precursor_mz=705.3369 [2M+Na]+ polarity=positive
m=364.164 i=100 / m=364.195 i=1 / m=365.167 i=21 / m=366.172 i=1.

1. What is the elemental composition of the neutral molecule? C19H23N3O3
2. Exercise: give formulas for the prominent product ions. 364.164 C19H23N3NaO3+
3. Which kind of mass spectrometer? Bruker timsTOF Pro 2
4. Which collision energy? 20/40/60 eV combined
5. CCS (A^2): 253.4
